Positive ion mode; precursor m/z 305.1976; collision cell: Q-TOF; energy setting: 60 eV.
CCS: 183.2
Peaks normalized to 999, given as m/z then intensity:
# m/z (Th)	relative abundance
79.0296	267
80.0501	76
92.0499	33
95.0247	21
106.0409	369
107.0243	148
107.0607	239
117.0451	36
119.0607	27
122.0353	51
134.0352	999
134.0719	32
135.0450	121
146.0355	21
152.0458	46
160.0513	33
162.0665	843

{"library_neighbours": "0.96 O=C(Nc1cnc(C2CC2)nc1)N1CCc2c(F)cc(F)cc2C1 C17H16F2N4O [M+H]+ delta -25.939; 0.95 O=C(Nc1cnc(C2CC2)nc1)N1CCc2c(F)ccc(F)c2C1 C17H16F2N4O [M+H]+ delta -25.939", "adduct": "[M+H]+", "formula": "C16H24N4O2", "groups": "urea, morpholine, pyrimidine", "smiles": "CC1(C)CN(C(=O)Nc2cnc(C3CC3)nc2)CC(C)(C)O1"}
